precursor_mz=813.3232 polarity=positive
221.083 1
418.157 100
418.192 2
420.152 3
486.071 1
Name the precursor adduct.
[2M+Na]+
Give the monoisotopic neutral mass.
395.1667
Formula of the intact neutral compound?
C22H25N3O2S
Calculated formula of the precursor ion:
C44H50N6NaO4S2+
Which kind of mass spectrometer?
Bruker timsTOF Pro 2
Collision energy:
60 eV
Collision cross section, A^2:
261.7
